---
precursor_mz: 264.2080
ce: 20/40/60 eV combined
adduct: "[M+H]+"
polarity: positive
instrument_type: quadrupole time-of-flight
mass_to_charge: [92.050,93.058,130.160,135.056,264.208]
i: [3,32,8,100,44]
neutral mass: 263.1998
precursor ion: C15H26N3O+
fragments: 135.056 C7H7N2O+; 130.160 C8H20N+; 93.058 C6H7N+
formula: C15H25N3O
rdbe: 5
groups: urea, pyridine
smiles: CC(C)CN(CC(C)C)C(=O)NCc1cccnc1
